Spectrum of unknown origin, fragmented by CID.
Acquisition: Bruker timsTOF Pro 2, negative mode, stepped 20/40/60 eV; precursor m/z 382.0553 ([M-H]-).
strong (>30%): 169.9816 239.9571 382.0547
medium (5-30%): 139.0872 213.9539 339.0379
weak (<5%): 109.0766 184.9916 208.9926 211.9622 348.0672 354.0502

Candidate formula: C15H15ClFN5O2S
Which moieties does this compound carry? thioether, benzene ring, aryl fluoride, aryl chloride
Which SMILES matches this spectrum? Fc1cc(Cl)c2oc(SCc3nnnn3CC3CCOCC3)nc2c1
Chemical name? 7-chloro-5-fluoro-2-[({1-[(oxan-4-yl)methyl]-1H-1,2,3,4-tetrazol-5-yl}methyl)sulfanyl]-1,3-benzoxazole
